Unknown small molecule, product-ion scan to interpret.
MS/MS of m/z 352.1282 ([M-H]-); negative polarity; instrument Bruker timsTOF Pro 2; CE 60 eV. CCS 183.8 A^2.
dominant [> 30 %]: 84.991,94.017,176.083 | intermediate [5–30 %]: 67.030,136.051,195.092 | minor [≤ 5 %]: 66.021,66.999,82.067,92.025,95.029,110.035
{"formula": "C17H18F3N3O2", "smiles": "CC1(Cc2ccc(OC(F)(F)F)cc2)CCCN1C(=O)c1cn[nH]c1"}
